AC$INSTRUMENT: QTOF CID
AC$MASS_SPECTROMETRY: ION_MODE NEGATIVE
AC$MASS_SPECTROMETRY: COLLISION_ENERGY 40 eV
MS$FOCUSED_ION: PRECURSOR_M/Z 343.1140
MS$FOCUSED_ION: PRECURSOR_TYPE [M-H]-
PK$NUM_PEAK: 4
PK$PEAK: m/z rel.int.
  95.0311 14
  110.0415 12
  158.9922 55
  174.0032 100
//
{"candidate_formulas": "C15H21FN2O4S (+1.9 ppm), C10H19ClF6N4 (+3.0 ppm), C17H19F3O4 (-6.6 ppm); 82 CHNOPSFCl formulas within 10 ppm", "formula": "C15H21FN2O4S", "fragments": "174.0032 C6H5FNO2S-; 158.9922 C6H4FO2S-; 95.0311 C6H4F-", "smiles": "CC1CN(C(=O)CCCNS(=O)(=O)c2ccc(F)cc2)CCO1", "name": "4-fluoro-N-[4-(2-methylmorpholin-4-yl)-4-oxobutyl]benzene-1-sulfonamide"}
